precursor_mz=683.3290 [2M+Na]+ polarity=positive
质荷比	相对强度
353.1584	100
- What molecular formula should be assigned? C17H22N4O3
- Instrument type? Bruker timsTOF Pro 2
- Collision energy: 20/40/60 eV combined
- CCS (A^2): 263.7
